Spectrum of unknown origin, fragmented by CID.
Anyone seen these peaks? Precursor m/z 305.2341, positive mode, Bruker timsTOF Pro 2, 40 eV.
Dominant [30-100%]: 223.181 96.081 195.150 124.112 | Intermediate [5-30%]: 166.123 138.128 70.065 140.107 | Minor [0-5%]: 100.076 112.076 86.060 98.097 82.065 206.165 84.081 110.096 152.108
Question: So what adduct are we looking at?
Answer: [M+H]+
Question: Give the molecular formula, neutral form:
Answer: C17H28N4O
Question: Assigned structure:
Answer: Cc1nccn1CCCN1CCCC(N2CCCCC2=O)C1
